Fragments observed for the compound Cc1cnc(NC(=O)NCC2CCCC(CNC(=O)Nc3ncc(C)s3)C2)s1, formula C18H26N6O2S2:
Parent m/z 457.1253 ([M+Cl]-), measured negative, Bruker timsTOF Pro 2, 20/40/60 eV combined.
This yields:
30-100%: 113.0183 [C4H5N2S-]; 281.1446 [C13H21N4OS-]; 307.1234 [C14H19N4O2S-]; 421.1464 [C18H25N6O2S2-]
5-30%: 422.1562 [C18H26N6O2S2-]
